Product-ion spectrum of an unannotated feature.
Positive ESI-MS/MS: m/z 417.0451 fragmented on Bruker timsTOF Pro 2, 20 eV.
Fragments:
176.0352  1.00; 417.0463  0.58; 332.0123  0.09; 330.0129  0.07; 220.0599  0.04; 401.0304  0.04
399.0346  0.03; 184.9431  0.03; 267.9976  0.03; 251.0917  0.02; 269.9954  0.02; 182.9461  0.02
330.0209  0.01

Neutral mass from [M+H]+: 417.0451 - 1.0073 = 416.0378 Da.
Allowing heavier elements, C19H17BrN2O4 fits at +1.6 ppm (RDBE 12).
My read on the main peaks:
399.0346 C19H16BrN2O3+, loss of water (H2O)
330.0129 C16H13BrNO2+, loss of C3H5NO2
267.9976 C11H11BrNO2+, loss of C8H7NO2
220.0599 C11H10NO4+, loss of C8H8BrN
176.0352 C9H6NO3+, loss of C10H12BrNO
Structural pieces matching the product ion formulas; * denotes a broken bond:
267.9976 *C(=O)N1CCOC(c2ccc(Br)cc2)C1
176.0352 *C(=O)c1ccc2c(c1)NC(=O)CO2
What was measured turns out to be O=C1COc2ccc(C(=O)N3CCOC(c4ccc(Br)cc4)C3)cc2N1, i.e. C19H17BrN2O4.
Isomers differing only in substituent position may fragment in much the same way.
